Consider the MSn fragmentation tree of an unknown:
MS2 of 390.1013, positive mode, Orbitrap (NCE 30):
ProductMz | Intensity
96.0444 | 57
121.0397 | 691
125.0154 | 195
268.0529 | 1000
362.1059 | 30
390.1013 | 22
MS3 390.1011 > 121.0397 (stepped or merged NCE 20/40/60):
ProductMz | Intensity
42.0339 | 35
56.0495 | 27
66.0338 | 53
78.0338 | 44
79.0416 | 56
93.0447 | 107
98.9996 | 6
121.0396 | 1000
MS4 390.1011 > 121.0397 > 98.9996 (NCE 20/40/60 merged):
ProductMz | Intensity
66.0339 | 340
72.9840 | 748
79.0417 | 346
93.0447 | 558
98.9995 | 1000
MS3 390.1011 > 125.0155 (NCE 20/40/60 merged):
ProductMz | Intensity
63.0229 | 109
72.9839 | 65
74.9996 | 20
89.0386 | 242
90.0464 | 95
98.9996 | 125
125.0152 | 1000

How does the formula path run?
C22H17ClN3O2+ -(C16H12ClNO)-> C6H5N2O+
C22H17ClN3O2+ -(C15H11N3O2)-> C7H6Cl+
ADDUCT	[M+H]+
FORMULA	C22H16ClN3O2
CLASS	Indoles and derivatives / N-alkylindoles
SMILES	O=C(Nc1ccncc1)C(=O)c1cn(Cc2ccc(Cl)cc2)c2ccccc12
NAME	Indibulin
